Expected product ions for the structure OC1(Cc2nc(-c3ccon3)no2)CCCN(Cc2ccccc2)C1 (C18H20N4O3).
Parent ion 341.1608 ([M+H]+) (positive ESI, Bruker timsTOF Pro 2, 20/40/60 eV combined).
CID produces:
Product m/z: 91.055,341.162,323.151,186.128,190.123,172.113,229.134
Int.: 100,66,10,6,6,3,3
assignment: C7H7+,C18H21N4O3+,C18H19N4O2+,C13H16N+,C12H16NO+,C12H14N+,-
